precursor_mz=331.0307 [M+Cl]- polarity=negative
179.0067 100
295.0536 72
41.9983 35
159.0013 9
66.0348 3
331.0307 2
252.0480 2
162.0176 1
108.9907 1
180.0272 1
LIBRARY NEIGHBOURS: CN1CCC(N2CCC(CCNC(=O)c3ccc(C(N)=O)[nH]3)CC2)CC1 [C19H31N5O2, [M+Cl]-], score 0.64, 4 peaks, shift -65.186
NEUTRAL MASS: 296.0620
CANDIDATE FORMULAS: C15H14ClFO3 (-0.8 ppm), C6H16ClF2N4O3P (-1.2 ppm), C10H11F3N2O5 (-2.4 ppm), C18H13ClO2 (+3.0 ppm), C24H8 (-4.4 ppm); 31 CHNOPSFCl formulas within 5 ppm
FORMULA: C10H11F3N2O5
PRECURSOR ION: C10H11ClF3N2O5-
DIAGNOSTIC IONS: 41.9983 = cyanate
CLASS: Pyrimidine 2-deoxyribonucleosides
SMILES: O=c1[nH]c(=O)n(C2CC(O)C(CO)O2)cc1C(F)(F)F
NAME: Trifluridine
INSTRUMENT: Orbitrap ID-X
COLLISION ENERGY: stepped or merged NCE 15/20/60
